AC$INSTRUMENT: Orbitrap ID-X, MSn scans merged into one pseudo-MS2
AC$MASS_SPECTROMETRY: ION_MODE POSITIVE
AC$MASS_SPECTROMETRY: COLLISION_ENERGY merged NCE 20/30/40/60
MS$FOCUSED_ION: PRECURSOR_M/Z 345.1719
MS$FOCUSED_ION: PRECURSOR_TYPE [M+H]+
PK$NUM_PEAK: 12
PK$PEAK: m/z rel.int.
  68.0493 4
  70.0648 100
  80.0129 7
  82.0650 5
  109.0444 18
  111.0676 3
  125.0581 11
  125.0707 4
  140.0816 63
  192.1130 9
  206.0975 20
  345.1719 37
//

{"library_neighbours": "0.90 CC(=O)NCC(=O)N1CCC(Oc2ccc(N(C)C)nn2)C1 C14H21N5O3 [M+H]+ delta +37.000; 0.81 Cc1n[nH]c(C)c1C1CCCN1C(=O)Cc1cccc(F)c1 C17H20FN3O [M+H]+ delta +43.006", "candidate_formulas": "C18H21FN4O2 (-0.7 ppm), C15H25ClF4N2 (+1.1 ppm), C15H27F3O3S (+3.8 ppm); 27 CHNOPSFCl formulas within 5 ppm", "formula": "C18H21FN4O2", "smiles": "CN(C)c1ccc(OC2CCN(C(=O)Cc3ccc(F)cc3)C2)nn1"}
